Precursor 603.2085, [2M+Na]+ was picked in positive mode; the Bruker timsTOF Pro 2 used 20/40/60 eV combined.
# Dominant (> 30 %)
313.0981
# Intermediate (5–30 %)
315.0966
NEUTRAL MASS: 290.1089
FORMULA: C15H18N2O2S
PRECURSOR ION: C30H36N4NaO4S2+
FRAGMENTS: 313.0981 C15H18N2NaO2S+
